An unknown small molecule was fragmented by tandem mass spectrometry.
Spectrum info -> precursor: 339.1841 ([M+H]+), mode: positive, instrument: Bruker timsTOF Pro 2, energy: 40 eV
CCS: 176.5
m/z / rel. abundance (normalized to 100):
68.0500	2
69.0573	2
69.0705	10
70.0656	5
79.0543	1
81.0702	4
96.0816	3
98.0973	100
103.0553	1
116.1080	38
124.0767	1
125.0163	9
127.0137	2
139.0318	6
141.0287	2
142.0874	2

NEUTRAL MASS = 338.1761
PRECURSOR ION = C18H28ClN2O2+
FRAGMENTS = 125.0163 C7H6Cl+, 116.1080 C6H14NO+, 98.0973 C6H12N+, 81.0702 C6H9+, 70.0656 C4H8N+, 69.0705 C5H9+
DIAGNOSTIC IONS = 125.0163 = chlorobenzyl; 70.0656 = pyrrolinium (proline/pyrrolidine immonium)
FORMULA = C18H27ClN2O2
RDBE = 6
GROUPS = alcohol; urea; benzene ring; pyrrolidine; aryl chloride
SMILES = CC(O)C1CCN(C(=O)NCC(C)(C)Cc2cccc(Cl)c2)C1
